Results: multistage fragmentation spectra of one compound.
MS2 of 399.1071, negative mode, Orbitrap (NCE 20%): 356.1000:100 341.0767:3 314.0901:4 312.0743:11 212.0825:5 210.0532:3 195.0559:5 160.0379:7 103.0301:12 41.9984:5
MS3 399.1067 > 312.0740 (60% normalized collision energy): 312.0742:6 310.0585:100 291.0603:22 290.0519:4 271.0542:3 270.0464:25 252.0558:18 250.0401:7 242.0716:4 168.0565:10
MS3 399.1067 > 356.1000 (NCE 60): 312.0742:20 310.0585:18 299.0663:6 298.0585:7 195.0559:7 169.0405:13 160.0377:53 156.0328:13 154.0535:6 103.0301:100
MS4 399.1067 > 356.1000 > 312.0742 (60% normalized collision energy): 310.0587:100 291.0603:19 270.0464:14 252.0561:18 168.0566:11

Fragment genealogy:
C20H14F3N4O2- -(C3H5NO2)-> C17H9F3N3-
C20H14F3N4O2- -(CHNO)-> C19H13F3N3O- -(C2H4O)-> C17H9F3N3-
1. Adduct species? [M-H]-
2. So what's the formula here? C20H15F3N4O2
3. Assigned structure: CC(=O)C1=C(C)N(c2cccc(C(F)(F)F)c2)C(=O)NC1c1ccc(C#N)nc1
